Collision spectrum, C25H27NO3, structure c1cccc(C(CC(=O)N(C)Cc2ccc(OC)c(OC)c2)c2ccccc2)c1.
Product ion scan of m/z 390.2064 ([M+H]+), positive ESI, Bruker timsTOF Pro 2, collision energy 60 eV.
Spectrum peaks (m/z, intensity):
<peaks>
  77.039, 46 <C6H5+>
  79.055, 49 <C6H7+>
  90.047, 73 <C7H6+>
  91.055, 102 <C7H7+>
  106.042, 67 <C7H6O+>
  107.050, 463 <C7H7O+>
  118.042, 49 <C8H6O+>
  135.045, 138 <C8H7O2+>
  136.052, 74 <C8H8O2+>
  151.076, 999 <C9H11O2+>
</peaks>
